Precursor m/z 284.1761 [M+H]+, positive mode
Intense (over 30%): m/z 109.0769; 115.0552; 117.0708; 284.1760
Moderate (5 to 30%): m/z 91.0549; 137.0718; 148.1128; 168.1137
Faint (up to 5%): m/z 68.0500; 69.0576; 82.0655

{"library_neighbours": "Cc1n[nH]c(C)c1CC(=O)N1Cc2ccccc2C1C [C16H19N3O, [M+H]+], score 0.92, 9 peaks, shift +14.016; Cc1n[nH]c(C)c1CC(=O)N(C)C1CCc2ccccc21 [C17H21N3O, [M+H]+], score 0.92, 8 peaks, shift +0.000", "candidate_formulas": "C17H21N3O (+1.3 ppm), C7H19F2N9O (+2.7 ppm), C9H25N5O3S (+3.6 ppm); 15 CHNOPSFCl formulas within 10 ppm", "formula": "C17H21N3O", "fragments": "137.0718 C7H9N2O+; 117.0708 C9H9+; 115.0552 C9H7+; 109.0769 C6H9N2+; 91.0549 C7H7+", "smiles": "Cc1n[nH]c(C)c1CC(=O)N(C)C1Cc2ccccc2C1", "name": "N-(2,3-dihydro-1H-inden-2-yl)-2-(3,5-dimethyl-1H-pyrazol-4-yl)-N-methylacetamide", "instrument": "Bruker timsTOF Pro 2", "collision_energy": "stepped 20/40/60 eV", "ccs": "178.9"}
